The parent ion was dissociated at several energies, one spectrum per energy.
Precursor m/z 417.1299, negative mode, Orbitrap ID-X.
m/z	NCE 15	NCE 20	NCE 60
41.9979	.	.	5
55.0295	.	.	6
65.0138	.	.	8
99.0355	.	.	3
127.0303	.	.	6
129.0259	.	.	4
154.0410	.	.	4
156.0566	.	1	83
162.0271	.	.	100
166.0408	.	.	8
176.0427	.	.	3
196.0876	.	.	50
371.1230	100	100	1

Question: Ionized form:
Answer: [M+HCOO]-
Question: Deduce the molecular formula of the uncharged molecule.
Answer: C15H16F4N6O
Question: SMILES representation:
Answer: Cc1nc(N(C)CC2CN(c3cc(C(F)(F)F)ncn3)C2)[nH]c(=O)c1F
